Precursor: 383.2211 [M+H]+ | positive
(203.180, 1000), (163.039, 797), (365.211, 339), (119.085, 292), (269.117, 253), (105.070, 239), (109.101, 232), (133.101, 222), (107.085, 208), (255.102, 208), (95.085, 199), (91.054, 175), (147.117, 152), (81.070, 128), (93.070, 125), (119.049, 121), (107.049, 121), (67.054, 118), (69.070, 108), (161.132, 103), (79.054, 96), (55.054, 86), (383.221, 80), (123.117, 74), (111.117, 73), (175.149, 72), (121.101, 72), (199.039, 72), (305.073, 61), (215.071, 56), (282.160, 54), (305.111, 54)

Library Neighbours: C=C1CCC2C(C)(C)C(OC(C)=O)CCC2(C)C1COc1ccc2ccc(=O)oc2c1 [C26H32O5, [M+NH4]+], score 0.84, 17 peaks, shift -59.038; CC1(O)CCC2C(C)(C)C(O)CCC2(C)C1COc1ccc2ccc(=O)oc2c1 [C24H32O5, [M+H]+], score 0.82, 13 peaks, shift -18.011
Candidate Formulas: C16H34N2O6S (+0.2 ppm), C22H32F2OS (-1.0 ppm), C24H30O4 (-1.5 ppm), C12H28ClFN10O (+4.7 ppm), C22H29F3O2 (+4.9 ppm); 28 CHNOPSFCl formulas within 5 ppm
Formula: C24H30O4
Fragments: 365.211 C24H29O3+; 269.117 C17H17O3+; 203.180 C15H23+; 163.039 C9H7O3+; 119.085 C9H11+
Np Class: Shikimates and Phenylpropanoids > Coumarins > Simple coumarins
Smiles: CC1=CCC2C(C)(C)C(O)CCC2(C)C1COc1ccc2ccc(=O)oc2c1
Name: (3'alpha,5'alpha,9'xi,10'beta)-O-(3-Hydroxy-7-drimen-11-yl)umbelliferone
Main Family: Apiaceae
Instrument: Orbitrap ID-X
Collision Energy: merged NCE 15/20/60
